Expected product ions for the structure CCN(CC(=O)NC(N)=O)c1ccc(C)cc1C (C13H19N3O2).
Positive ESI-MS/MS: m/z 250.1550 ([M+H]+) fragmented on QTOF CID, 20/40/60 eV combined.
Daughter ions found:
77.0385 6 C6H5+
79.0542 7
91.0546 6 C7H7+
103.0542 4 C8H7+
105.0702 15 C8H9+
107.0856 4 C8H11+
117.0576 9 C8H7N+
119.0731 3 C8H9N+
120.0809 3 C8H10N+
132.0812 33 C9H10N+
134.0970 69 C9H12N+
146.0964 2 C10H12N+
147.1047 6 C10H13N+
149.1203 18 C10H15N+
162.1283 100 C11H16N+
207.1499 8 C12H19N2O+
233.1293 45 C13H17N2O2+
